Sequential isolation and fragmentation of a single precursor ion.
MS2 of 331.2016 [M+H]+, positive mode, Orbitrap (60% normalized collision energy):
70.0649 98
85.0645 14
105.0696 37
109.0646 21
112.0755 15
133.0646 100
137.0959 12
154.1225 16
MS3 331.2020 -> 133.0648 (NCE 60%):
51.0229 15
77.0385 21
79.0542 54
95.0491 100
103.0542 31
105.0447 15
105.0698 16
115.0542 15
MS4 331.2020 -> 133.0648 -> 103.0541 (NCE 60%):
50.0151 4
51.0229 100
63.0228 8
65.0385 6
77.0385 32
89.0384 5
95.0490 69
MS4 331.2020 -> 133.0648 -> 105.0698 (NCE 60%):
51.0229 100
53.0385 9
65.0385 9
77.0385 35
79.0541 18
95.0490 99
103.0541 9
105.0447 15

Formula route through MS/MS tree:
C19H27N2O3+ -(C10H18N2O2)-> C9H9O+ -(CH2O)-> C8H7+
C19H27N2O3+ -(C10H18N2O2)-> C9H9O+ -(CO)-> C8H9+
Which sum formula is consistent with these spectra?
C19H26N2O3
Output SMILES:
CC1(C)C2OCCCC2C1(N)C(=O)NC1c2ccccc2CC1O
